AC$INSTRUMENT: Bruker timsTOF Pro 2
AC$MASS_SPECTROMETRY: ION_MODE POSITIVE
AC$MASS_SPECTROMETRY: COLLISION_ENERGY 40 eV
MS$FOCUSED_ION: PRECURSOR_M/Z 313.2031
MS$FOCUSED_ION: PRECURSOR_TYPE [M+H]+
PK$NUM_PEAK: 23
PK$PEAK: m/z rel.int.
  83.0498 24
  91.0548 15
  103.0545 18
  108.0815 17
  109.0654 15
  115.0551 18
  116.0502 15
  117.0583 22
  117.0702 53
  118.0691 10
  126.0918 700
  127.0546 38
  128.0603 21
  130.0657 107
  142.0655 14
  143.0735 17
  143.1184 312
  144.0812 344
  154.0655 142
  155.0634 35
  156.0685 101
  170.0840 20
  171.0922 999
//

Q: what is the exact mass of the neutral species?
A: 312.1950
Q: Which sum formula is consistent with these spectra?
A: C18H24N4O
Q: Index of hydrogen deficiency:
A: 9
Q: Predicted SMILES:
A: c1(-c2cccc(C)c2)[nH]ncc1CN1CCCC(CC(N)=O)C1
Q: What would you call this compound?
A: 2-(1-{[5-(3-methylphenyl)-1H-pyrazol-4-yl]methyl}piperidin-3-yl)acetamide
